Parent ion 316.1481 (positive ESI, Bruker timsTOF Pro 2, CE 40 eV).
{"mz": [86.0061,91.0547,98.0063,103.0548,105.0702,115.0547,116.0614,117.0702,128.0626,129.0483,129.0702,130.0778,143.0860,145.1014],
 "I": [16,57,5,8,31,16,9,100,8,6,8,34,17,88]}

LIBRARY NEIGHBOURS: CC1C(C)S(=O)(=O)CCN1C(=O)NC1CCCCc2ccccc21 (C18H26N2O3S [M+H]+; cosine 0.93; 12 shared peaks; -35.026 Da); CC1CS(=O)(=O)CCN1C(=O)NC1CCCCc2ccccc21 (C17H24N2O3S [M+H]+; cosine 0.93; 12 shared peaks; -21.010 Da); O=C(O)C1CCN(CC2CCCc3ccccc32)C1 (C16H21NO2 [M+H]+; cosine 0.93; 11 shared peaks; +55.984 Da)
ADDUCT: [M+H]+
CANDIDATE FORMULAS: C17H21N3OS (+0.9 ppm), C9H25N5O3S2 (+3.0 ppm), C8H20F2N7O2P (+7.6 ppm), C17H18FN3O2 (+8.0 ppm); 35 CHNOPSFCl formulas within 10 ppm
FORMULA: C17H21N3OS
FRAGMENTS: 145.1014 C11H13+; 143.0860 C11H11+; 130.0778 C10H10+; 117.0702 C9H9+; 115.0547 C9H7+; 105.0702 C8H9+; 91.0547 C7H7+; 86.0061 C3H4NS+
SMILES: CC1CC1C(NC(=O)N(C)Cc1nccs1)c1ccccc1
